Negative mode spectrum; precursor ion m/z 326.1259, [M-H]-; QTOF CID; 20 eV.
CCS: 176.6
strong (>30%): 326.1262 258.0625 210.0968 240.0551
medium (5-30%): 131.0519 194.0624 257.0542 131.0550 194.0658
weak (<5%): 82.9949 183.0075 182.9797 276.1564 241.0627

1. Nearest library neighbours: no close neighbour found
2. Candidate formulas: C8H18F5N5O3 (+0.6 ppm), C16H25NO2S2 (+1.5 ppm), C13H18FN5O4 (-3.4 ppm), C13H24ClF2N3S (-4.8 ppm), C14H22N3O4P (-4.9 ppm); 40 CHNOPSFCl formulas within 10 ppm
3. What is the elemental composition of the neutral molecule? C16H25NO2S2
4. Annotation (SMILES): CC(C)(C)C(NC(=O)CS(=O)C1CCCC1)c1cccs1
5. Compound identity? 2-(cyclopentanesulfinyl)-N-[2,2-dimethyl-1-(thiophen-2-yl)propyl]acetamide
